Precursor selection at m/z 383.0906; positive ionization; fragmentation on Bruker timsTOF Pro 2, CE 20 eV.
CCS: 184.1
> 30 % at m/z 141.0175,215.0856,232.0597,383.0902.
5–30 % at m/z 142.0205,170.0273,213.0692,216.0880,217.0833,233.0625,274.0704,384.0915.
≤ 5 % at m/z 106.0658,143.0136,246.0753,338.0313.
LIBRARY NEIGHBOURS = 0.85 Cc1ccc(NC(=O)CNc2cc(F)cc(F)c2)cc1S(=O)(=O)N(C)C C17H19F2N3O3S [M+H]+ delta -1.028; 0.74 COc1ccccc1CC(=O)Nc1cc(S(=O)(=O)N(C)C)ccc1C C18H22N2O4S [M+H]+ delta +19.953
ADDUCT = [M+H]+
FORMULA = C17H19FN2O3S2
FRAGMENTS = 274.0704 C15H13FNOS+; 232.0597 C13H11FNS+; 213.0692 C9H13N2O2S+; 170.0273 C7H8NO2S+; 141.0175 C7H6FS+
GROUPS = amide, sulfonamide, thioether, benzene ring, aryl fluoride
NAME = N-[3-(dimethylsulfamoyl)-4-methylphenyl]-2-[(2-fluorophenyl)sulfanyl]acetamide
SMILES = Cc1ccc(NC(=O)CSc2ccccc2F)cc1S(=O)(=O)N(C)C
